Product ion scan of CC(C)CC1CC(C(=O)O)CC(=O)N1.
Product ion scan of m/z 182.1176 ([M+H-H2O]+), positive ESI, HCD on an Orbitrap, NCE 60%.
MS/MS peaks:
(41.0385;590) <C3H5+>
(55.0540;999) <C4H7+>
(67.0540;523) <C5H7+>
(69.0696;421) <C5H9+>
(72.0442;343) <C3H6NO+>
(95.0852;260) <C7H11+>
(96.0441;247) <C5H6NO+>
